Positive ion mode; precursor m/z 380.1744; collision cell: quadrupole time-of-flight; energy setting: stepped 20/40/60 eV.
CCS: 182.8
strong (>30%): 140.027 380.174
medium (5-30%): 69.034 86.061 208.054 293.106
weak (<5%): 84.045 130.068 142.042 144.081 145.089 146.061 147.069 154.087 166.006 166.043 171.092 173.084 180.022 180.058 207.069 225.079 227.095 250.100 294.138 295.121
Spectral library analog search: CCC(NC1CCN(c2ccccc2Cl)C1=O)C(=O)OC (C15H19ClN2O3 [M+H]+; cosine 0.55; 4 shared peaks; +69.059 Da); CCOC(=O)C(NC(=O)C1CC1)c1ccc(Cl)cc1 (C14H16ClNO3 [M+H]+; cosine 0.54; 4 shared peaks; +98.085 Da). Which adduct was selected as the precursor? [M+H]+. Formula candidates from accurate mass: C19H26ClN3O3 (+2.3 ppm), C12H23ClFN9O2 (+6.3 ppm), C19H29Cl2F2N (+6.9 ppm); 78 CHNOPSFCl formulas within 10 ppm. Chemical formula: C19H26ClN3O3. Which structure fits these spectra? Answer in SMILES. O1CCN(Cc2cc(NC(=O)CCCNC(=O)C3CC3)ccc2Cl)CC1.
